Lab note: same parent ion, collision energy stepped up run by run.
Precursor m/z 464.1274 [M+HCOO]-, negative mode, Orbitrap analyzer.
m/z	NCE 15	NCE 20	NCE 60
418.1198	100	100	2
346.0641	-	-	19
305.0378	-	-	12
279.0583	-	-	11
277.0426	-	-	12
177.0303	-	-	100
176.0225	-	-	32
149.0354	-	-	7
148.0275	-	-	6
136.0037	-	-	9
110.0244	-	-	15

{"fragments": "346.0641 C16H10F2N3O4-; 305.0378 C14H7F2N2O4-; 279.0583 C13H9F2N2O3-; 277.0426 C13H7F2N2O3-; 177.0303 C8H5N2O3-; 110.0244 C5H4NO2-", "formula": "C20H19F2N3O5", "smiles": "CC1CCOC2Cn3cc(C(=O)NCc4ccc(F)cc4F)c(=O)c(O)c3C(=O)N12", "name": "Dolutegravir"}
